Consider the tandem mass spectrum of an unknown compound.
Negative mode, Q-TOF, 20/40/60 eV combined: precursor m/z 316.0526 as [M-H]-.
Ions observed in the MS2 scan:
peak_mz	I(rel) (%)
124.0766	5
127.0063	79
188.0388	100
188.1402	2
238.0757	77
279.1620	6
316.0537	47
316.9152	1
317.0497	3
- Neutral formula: C12H16ClN3O3S
- 2D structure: CS(=O)(=O)N1CCCCC1C(=O)Nc1ccc(Cl)cn1
- Annotated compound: N-(5-chloropyridin-2-yl)-1-methanesulfonylpiperidine-2-carboxamide
